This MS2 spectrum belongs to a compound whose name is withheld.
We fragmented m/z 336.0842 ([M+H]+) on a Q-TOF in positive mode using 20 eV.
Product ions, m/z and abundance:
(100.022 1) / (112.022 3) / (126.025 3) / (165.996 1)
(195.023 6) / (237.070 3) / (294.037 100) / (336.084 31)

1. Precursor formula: C15H18N3O2S2+
2. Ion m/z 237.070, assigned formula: C11H13N2O2S+
3. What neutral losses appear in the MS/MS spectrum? C3H6 (propene) to 294.037
4. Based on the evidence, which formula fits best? C15H17N3O2S2
5. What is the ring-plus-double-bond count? 9
6. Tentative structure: CC(C)N(CCc1nccs1)S(=O)(=O)c1ccc(C#N)cc1
